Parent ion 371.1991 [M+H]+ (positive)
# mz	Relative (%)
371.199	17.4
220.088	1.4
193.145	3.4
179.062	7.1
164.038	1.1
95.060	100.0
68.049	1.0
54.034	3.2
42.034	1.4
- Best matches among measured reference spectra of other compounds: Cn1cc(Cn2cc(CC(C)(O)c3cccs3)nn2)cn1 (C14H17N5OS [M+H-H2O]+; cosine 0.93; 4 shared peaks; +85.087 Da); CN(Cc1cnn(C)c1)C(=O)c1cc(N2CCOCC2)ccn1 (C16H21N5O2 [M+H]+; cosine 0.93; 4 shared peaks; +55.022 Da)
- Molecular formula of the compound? C19H23FN6O
- What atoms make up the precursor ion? C19H24FN6O+
- Major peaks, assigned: 193.145 C10H17N4+; 179.062 C9H8FN2O+; 95.060 C5H7N2+
- What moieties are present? methoxy, tertiary amine, benzene ring, pyrazole, pyrimidine, aryl fluoride
- Inferred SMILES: COc1ccc2c(N3CCCN(Cc4cnn(C)c4)CC3)ncnc2c1F
- Which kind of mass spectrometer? Orbitrap ID-X
- CE: stepped or merged NCE 20/30/60
